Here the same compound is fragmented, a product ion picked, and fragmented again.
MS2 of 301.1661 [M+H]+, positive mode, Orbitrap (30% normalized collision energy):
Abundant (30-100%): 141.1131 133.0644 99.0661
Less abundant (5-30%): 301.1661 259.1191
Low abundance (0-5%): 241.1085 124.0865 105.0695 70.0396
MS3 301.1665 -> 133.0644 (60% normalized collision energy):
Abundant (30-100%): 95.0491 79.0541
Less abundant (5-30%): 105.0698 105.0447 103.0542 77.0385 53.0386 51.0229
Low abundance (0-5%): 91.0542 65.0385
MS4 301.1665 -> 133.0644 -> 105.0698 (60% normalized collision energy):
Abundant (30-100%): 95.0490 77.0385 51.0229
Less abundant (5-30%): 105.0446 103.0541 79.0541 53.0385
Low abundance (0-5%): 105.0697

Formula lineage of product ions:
C16H21N4O2+ -(C7H12N4O)-> C9H9O+ -(CO)-> C8H9+
Composition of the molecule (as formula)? C16H20N4O2
What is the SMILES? CC(C)n1cnnc1CNC(=O)C1CCOc2ccccc21
